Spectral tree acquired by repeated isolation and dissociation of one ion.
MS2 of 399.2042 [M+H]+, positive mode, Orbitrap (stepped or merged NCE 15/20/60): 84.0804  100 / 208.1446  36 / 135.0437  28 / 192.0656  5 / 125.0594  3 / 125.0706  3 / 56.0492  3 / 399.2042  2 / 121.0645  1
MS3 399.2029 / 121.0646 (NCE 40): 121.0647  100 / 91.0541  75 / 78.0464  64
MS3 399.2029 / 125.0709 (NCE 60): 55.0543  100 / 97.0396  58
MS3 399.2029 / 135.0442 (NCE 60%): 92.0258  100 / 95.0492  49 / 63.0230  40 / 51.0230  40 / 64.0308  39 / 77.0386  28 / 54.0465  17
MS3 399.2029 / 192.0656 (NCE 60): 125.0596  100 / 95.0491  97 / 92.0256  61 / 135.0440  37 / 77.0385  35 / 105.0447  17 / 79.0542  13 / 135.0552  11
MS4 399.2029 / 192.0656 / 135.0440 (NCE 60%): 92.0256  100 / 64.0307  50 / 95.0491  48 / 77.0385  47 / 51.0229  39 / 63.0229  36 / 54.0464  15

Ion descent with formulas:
C21H27N4O4+, minus C15H18N2O3 gives C6H9N2O+
C21H27N4O4+, minus C13H20N4O2 gives C8H7O2+
C21H27N4O4+, minus C11H17N3O gives C10H10NO3+, minus C2H3NO gives C8H7O2+
Question: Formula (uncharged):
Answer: C21H26N4O4
Question: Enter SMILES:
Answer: N1(C(=O)CNC(=O)c2cccc(OC)c2)CCCCC1c1nnc(C2CCC2)o1
Question: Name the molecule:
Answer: N-{2-[2-(5-cyclobutyl-1,3,4-oxadiazol-2-yl)piperidin-1-yl]-2-oxoethyl}-3-methoxybenzamide
